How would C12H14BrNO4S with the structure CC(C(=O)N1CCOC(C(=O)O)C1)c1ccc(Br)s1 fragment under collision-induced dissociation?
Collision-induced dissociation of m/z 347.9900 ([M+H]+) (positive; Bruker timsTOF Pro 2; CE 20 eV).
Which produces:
mz,intensity
86.060,18
132.066,43
188.937,100
301.984,19
347.990,35
Collision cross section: 166.5
